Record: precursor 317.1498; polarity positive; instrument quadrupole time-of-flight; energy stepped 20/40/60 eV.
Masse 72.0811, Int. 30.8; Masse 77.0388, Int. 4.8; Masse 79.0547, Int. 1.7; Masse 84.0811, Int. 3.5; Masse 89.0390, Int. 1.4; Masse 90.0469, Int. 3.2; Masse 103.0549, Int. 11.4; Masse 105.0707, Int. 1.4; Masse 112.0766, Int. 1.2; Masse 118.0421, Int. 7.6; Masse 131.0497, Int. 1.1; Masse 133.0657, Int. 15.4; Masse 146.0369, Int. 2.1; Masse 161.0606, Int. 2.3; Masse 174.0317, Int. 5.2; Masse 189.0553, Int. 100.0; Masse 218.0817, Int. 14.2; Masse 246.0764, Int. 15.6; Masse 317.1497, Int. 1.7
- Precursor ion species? [M+H]+
- exact_mass_neutral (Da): 316.1423
- Which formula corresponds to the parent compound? C17H20N2O4
- Characteristic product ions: 77.0388 = phenyl
- Molecular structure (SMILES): COc1cccc2c(C)c(C(=O)NCC(=O)N3CCCC3)oc12
- Which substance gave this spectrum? 7-methoxy-3-methyl-N-[2-oxo-2-(pyrrolidin-1-yl)ethyl]-1-benzofuran-2-carboxamide
